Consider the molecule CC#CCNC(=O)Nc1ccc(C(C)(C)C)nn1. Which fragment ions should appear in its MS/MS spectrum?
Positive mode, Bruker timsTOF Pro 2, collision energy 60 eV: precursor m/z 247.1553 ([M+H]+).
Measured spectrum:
1) (122.072, 100)
2) (136.088, 93)
3) (109.064, 29)
4) (96.057, 13)
5) (148.051, 8)
6) (79.030, 7)
7) (95.061, 6)
8) (162.067, 5)
9) (94.067, 5)
10) (93.058, 4)
11) (152.119, 4)
12) (80.051, 4)
13) (135.044, 4)
14) (95.049, 4)
15) (108.082, 3)
16) (122.036, 3)
17) (134.072, 2)
Collision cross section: 164.5
